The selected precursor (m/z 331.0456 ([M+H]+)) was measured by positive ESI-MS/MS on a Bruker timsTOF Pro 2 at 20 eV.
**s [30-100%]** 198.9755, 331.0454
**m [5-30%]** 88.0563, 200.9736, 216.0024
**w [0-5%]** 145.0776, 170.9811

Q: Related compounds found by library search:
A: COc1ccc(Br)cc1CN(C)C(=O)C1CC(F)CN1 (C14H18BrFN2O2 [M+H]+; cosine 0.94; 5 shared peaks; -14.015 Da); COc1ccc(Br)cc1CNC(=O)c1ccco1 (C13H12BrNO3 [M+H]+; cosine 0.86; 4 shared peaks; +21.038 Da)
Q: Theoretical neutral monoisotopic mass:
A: 330.0379
Q: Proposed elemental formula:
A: C13H16BrFN2O2
Q: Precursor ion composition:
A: C13H17BrFN2O2+
Q: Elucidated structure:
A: COc1ccc(Br)cc1CNC(=O)C1CC(F)CN1
Q: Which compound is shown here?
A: (2R,4S)-N-[(5-bromo-2-methoxyphenyl)methyl]-4-fluoropyrrolidine-2-carboxamide
